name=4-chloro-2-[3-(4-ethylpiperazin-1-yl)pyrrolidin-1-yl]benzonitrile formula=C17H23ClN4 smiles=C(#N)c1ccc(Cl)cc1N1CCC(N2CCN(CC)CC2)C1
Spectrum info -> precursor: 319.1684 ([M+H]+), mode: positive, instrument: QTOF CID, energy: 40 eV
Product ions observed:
{97.0767, 28} {112.1002, 38} {115.1236, 22} {138.0111, 13}
{163.0062, 50} {165.0219, 99} {169.0764, 19} {170.0840, 19}
{179.0377, 12} {188.0266, 100} {205.0532, 98} {319.1687, 15}
